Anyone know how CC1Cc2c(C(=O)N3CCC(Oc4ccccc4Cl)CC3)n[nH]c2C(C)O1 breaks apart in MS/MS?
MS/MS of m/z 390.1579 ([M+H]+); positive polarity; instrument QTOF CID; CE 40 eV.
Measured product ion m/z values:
84.0812 ... 4 <C5H10N+>
135.0560 ... 27 <C7H7N2O+>
179.0822 ... 100 <C9H11N2O2+>
212.0845 ... 4 <C11H15ClNO+>
Ion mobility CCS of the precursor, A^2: 194.9
